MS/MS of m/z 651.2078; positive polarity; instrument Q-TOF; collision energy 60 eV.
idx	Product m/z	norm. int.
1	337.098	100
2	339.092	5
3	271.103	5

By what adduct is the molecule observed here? [2M+Na]+
Formula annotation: C17H18N2O2S
